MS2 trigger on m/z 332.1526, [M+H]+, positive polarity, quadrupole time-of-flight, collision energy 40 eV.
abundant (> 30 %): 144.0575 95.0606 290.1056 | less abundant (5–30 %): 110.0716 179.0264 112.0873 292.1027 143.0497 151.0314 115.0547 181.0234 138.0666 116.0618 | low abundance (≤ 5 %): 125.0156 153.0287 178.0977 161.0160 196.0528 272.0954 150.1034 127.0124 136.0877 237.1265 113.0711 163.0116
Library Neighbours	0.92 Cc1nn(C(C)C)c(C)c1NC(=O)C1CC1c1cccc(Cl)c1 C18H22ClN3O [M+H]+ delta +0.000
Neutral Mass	331.1451
Formula	C18H22ClN3O
Precursor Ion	C18H23ClN3O+
Fragments	290.1056 C15H17ClN3O+; 179.0264 C10H8ClO+; 112.0873 C5H10N3+; 110.0716 C5H8N3+; 95.0606 C5H7N2+
Smiles	Cc1nn(C(C)C)c(C)c1NC(=O)C1CC1c1ccc(Cl)cc1
